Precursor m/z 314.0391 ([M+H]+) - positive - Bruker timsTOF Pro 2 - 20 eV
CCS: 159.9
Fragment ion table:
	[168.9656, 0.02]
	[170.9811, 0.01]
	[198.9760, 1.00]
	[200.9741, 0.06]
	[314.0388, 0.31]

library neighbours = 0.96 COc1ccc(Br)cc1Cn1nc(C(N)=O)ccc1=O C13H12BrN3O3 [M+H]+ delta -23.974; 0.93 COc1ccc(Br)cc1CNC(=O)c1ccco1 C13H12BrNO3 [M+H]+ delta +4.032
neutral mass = 313.0314
formula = C13H16BrNO3
fragments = 198.9760 C8H8BrO+
smiles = COc1ccc(Br)cc1CN1CCCC1C(=O)O
